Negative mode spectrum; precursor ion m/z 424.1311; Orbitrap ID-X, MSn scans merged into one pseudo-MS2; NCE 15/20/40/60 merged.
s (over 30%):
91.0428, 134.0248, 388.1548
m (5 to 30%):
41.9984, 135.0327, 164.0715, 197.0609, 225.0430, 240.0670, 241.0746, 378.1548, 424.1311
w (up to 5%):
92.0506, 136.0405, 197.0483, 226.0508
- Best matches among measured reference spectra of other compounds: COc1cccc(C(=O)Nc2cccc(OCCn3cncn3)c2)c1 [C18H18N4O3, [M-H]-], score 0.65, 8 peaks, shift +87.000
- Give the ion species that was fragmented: [M+Cl]-
- Which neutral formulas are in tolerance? C14H29FNO8P (+0.6 ppm), C19H32ClNOS2 (+0.8 ppm), C12H23F4N7OS (-1.0 ppm), C24H23NO4 (-2.6 ppm), C15H25FN5O4P (-2.9 ppm); 48 CHNOPSFCl formulas within 5 ppm
- Proposed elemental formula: C24H23NO4
- Which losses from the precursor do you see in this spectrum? ClH (hydrogen chloride) to 388.1548
- Resolved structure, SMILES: CCC(Oc1cccc(NC(=O)c2cccc(OC)c2)c1)C(=O)c1ccccc1
